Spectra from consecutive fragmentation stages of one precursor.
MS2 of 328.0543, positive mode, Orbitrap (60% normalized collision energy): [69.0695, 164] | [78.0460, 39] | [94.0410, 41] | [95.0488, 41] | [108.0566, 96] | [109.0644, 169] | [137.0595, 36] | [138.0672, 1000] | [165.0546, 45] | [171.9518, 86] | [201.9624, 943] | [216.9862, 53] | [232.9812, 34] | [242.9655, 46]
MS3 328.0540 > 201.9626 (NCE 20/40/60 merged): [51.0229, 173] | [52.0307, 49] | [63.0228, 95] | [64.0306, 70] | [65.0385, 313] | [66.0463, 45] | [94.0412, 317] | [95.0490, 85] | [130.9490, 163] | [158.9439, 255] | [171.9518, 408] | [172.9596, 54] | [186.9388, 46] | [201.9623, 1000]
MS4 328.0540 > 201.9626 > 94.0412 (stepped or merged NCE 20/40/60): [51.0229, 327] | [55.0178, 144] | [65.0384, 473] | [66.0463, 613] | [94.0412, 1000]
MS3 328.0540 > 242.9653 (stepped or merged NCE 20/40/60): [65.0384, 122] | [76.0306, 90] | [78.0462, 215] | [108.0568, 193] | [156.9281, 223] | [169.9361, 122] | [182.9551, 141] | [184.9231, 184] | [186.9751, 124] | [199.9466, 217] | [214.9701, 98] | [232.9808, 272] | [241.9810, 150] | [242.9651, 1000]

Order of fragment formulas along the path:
C14H19BrNO3+ -(C7H12NO)-> C7H7BrO2+ -(CHBrO)-> C6H6O+
C14H19BrNO3+ -(C5H11N)-> C9H8BrO3+
Adduct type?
[M+H]+
Provide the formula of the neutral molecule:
C14H18BrNO3
Any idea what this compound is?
4-bromo-N-cyclopentyl-3,5-dimethoxybenzamide
Molecular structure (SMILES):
COc1cc(C(=O)NC2CCCC2)cc(OC)c1Br
